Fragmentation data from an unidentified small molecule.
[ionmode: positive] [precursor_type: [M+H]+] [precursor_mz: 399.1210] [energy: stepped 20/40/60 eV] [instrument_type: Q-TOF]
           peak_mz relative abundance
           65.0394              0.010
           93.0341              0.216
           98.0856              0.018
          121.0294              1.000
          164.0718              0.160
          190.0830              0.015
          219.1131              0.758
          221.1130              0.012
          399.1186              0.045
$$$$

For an [M+H]+ ion, the uncharged species has mass 399.1210 - 1.0073 = 398.1137 Da.
Formula: C20H19ClN4O3, -2.1 ppm, RDBE 13 (one of 186 candidates at 10 ppm).
Consistent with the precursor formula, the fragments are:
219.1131 C12H15N2O2+, loss of C8H5ClN2O
164.0718 C9H10NO2+, loss of C11H10ClN3O
121.0294 C7H5O2+, loss of C13H15ClN4O
93.0341 C6H5O+, loss of C14H15ClN4O2
Result: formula C20H19ClN4O3, SMILES O=C(c1cccc(O)c1)N1CCN(Cc2nnc(-c3cccc(Cl)c3)o2)CC1
